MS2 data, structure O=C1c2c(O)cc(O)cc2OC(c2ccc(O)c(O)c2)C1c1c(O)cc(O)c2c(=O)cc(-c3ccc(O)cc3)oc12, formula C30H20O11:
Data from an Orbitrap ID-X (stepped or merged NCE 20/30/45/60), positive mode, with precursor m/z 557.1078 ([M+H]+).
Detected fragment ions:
**big peaks (30-100%)** 403.0817,405.0973,431.0766,557.1075
**mid-size peaks (5-30%)** 137.0234,241.0498,269.0446,375.0866
